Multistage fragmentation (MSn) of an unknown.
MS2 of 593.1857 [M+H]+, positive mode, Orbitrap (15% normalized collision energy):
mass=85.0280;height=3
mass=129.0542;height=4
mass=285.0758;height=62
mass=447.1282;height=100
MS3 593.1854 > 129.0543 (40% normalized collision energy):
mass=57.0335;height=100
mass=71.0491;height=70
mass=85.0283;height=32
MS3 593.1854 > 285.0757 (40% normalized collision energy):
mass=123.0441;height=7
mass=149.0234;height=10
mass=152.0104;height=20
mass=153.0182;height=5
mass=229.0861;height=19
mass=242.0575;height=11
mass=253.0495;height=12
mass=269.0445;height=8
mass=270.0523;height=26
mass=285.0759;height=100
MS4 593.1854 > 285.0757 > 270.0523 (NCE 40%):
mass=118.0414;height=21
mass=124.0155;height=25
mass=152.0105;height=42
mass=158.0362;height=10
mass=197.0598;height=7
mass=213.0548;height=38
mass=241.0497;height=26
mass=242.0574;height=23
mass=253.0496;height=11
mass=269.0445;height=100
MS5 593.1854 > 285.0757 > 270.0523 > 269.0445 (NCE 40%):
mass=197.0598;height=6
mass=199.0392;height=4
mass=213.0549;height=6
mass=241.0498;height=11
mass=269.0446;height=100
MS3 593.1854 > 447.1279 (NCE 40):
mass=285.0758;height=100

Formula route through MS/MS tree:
C28H33O14+ -(C22H24O11)-> C6H9O3+
C28H33O14+ -(C12H20O9)-> C16H13O5+ -(CH3)-> C15H10O5+ -(H)-> C15H9O5+
C28H33O14+ -(C6H10O4)-> C22H23O10+
What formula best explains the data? C28H32O14. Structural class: Phenylpropanoids and polyketides > Isoflavonoids > Isoflavonoid O-glycosides. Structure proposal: COc1ccc(-c2coc3cc(OC4OC(COC5OC(C)C(O)C(O)C5O)C(O)C(O)C4O)cc(O)c3c2=O)cc1.
